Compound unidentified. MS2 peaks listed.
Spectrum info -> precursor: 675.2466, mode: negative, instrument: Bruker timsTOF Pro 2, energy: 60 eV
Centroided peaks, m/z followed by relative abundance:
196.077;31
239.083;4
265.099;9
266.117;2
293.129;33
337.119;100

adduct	[2M-H]-
neutral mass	338.1267
precursor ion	C38H35N4O8-
fragments	337.119 C19H17N2O4-; 293.129 C18H17N2O2-; 196.077 C13H10NO-
formula	C19H18N2O4
rdbe	12
groups	carboxylic acid; amide; benzene ring; pyridine
smiles	O=C(NC1CC(C(=O)O)C1)c1cncc(-c2ccc3c(c2)CCO3)c1
